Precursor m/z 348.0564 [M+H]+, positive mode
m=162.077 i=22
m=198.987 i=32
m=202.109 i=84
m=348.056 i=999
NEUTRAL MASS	347.0494
FORMULA	C13H14BrN7
SMILES	Cc1cc(N2CC(Cn3cc(Br)cn3)C2)n2ncnc2n1
INSTRUMENT	Orbitrap ID-X
COLLISION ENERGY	NCE 20%
